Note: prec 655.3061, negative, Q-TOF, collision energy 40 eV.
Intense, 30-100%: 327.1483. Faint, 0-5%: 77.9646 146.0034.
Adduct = [2M-H]-
Formula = C14H24N4O3S
Groups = amide; sulfonamide; pyrazole
Smiles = n1cc(S(N)(=O)=O)cn1CCC(=O)NCCC1CCCCC1
Name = N-(2-cyclohexylethyl)-3-(4-sulfamoyl-1H-pyrazol-1-yl)propanamide
